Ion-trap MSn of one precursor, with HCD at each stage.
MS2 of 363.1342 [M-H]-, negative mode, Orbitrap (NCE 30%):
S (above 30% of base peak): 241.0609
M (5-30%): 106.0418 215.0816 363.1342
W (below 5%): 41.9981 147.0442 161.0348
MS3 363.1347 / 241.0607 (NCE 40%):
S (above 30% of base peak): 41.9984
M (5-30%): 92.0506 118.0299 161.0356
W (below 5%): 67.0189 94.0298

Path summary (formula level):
C21H19N2O4-, minus C8H10O gives C13H9N2O3-
Anyone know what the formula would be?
C21H20N2O4
Structure, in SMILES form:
COc1ccc(CC(=O)Nc2cccc(C(=O)NCc3ccco3)c2)cc1
Name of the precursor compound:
N-(2-furylmethyl)-3-{[(4-methoxyphenyl)acetyl]amino}benzamide
